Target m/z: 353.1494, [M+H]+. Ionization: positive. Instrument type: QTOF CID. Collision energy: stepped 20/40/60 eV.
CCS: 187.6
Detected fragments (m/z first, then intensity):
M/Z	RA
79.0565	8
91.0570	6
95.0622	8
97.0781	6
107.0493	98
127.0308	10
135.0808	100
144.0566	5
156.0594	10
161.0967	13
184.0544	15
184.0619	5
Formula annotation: C20H20N2O4. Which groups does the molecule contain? amide, imide, benzene ring. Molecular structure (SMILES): CCOc1ccc(CN(C)C(=O)c2ccc3c(c2)C(=O)N(C)C3=O)cc1.
